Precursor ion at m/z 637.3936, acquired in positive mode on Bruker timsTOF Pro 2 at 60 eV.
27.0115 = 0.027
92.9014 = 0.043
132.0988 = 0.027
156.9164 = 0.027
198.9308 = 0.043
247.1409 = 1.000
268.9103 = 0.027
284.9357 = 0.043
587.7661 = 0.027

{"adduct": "[2M+Na]+", "formula": "C15H25N5O2", "smiles": "CC(=O)N(C)Cc1cn(CC(=O)NC2CCC(C)CC2)nn1"}
